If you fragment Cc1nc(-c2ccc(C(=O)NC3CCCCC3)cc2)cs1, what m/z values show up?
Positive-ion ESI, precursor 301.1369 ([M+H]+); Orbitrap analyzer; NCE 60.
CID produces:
30-100%: 105.0695
5-30%: 62.0182 79.0538 91.0539 103.0538 112.1116 169.0427 197.0739
0-5%: 58.0648 95.0486 126.0369 135.0548
